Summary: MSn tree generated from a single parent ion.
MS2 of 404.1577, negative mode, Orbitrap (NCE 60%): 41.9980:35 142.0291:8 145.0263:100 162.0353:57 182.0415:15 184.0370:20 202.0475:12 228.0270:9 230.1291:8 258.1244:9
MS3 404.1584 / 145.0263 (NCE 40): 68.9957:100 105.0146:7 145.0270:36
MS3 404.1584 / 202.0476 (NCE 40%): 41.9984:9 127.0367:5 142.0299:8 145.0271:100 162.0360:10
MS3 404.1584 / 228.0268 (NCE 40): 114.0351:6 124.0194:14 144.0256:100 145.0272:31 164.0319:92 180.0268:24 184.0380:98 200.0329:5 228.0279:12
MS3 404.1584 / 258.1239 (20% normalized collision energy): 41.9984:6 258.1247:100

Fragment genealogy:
C21H21F3N3O2-, minus C14H17N3O2 gives C7H4F3-
C21H21F3N3O2-, minus C7H5F3 gives C14H16N3O2-
adduct: [M-H]-
formula: C21H22F3N3O2
smiles: O=C(CNC(=O)c1cccc(C(F)(F)F)c1)NC1CCN(Cc2ccccc2)C1
